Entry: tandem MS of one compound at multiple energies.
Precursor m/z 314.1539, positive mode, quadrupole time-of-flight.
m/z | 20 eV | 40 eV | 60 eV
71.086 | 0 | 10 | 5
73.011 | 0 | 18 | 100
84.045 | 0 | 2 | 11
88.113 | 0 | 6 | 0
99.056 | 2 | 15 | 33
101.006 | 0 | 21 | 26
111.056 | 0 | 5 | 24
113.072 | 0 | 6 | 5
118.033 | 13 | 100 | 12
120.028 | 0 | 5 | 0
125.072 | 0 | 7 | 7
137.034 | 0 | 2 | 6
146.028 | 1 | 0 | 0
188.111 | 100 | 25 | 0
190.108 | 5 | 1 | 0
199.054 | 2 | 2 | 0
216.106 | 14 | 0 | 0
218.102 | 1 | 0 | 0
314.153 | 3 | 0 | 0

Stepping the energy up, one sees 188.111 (C9H18NOS+) lose its lead to 73.011 (C3H5S+).
Q: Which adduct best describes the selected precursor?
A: [M+H]+
Q: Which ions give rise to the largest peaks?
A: 216.106 C10H18NO2S+; 188.111 C9H18NOS+; 118.033 C4H8NOS+; 111.056 C5H7N2O+; 101.006 C4H5OS+; 99.056 C4H7N2O+; 84.045 C4H6NO+; 73.011 C3H5S+
Q: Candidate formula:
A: C14H23N3O3S
Q: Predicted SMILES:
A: S(CC(=O)NC(C)C(C)C)C(C)C(=O)Nc1cc(C)on1
